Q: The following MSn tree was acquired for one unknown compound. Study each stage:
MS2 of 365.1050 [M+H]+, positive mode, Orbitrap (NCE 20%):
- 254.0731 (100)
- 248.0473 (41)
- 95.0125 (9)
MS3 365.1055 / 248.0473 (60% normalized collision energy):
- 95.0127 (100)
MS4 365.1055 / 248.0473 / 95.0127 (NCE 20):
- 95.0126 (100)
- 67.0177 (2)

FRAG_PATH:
C21H18ClN2O2+, minus C8H7N gives C13H11ClNO2+, minus C8H8ClN gives C5H3O2+
formula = C21H17ClN2O2
name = N-[2-(2-chlorophenyl)-2-(1H-indol-3-yl)ethyl]furan-2-carboxamide
smiles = O=C(NCC(c1ccccc1Cl)c1c[nH]c2ccccc12)c1ccco1
